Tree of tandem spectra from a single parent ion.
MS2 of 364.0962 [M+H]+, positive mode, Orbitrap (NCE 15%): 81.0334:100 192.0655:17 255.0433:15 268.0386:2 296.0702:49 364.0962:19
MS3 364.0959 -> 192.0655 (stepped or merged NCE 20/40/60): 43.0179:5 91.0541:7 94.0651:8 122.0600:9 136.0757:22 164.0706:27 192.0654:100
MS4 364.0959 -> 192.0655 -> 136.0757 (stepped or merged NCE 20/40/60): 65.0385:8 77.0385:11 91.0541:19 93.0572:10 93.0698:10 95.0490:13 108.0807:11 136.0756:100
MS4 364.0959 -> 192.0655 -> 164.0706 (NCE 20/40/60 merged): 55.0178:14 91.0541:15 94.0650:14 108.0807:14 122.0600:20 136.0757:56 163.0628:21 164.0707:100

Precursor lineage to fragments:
C16H18N3O5S+ -(C6H8N2O2S)-> C10H10NO3+ -(C2O2)-> C8H10NO+
C16H18N3O5S+ -(C6H8N2O2S)-> C10H10NO3+ -(CO)-> C9H10NO2+
Q: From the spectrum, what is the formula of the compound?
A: C16H17N3O5S
Q: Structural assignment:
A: CCOC(=O)c1csc(NC(=O)C2CC(=O)N(Cc3ccco3)C2)n1
